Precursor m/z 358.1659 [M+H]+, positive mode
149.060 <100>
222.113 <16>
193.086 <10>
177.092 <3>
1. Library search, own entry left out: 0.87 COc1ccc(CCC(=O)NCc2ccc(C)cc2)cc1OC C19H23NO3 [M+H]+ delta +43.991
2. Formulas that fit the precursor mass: C20H23NO5 (+2.8 ppm), C10H22ClF2N9O (-4.9 ppm), C21H24FNOS (+6.6 ppm), C14H28ClNO7 (+8.9 ppm); 54 CHNOPSFCl formulas within 10 ppm
3. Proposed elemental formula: C20H23NO5
4. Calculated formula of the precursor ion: C20H24NO5+
5. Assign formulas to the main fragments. 222.113 C12H16NO3+, 193.086 C11H13O3+, 149.060 C9H9O2+
6. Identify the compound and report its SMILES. COc1cc(CCC(=O)NCc2ccc3c(c2)OCCO3)cc(OC)c1
7. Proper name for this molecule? N-[(2,3-dihydro-1,4-benzodioxin-6-yl)methyl]-3-(3,5-dimethoxyphenyl)propanamide
8. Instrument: Bruker timsTOF Pro 2
9. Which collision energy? 20 eV
